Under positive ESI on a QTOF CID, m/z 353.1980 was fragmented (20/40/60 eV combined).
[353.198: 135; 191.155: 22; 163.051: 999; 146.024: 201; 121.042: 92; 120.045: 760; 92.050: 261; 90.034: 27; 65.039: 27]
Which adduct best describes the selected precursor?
[M+H]+
Neutral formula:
C20H24N4O2
Elucidated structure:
Cc1cccc(N2CCN(C(=O)c3ccc(NC(N)=O)cc3)CC2)c1C
